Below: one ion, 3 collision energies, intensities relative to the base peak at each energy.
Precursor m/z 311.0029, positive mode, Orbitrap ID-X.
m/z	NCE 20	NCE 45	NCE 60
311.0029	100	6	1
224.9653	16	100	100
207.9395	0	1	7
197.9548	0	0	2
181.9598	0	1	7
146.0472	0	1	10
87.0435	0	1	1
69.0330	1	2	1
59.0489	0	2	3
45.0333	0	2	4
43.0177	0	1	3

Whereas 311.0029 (C12H12BrN2O3+) is the most intense fragment under gentle conditions, 224.9653 (C8H6BrN2O+) prevails under harsh ones.
{"adduct": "[M+H]+", "fragments": "224.9653 C8H6BrN2O+, 146.0472 C8H6N2O+", "formula": "C12H11BrN2O3", "smiles": "CC(Cn1cnc2ccc(Br)cc2c1=O)C(=O)O", "name": "3-(6-Bromo-4-oxoquinazolin-3(4H)-yl)-2-methylpropanoic acid"}
